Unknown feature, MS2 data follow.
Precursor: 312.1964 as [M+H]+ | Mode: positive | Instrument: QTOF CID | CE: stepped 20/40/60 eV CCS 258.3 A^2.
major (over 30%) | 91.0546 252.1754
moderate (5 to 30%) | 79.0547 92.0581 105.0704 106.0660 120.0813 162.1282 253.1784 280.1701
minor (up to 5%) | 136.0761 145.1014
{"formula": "C20H25NO2", "smiles": "COC(C(=O)NCC(c1ccccc1)C(C)C)c1ccccc1", "name": "2-methoxy-N-(3-methyl-2-phenylbutyl)-2-phenylacetamide"}
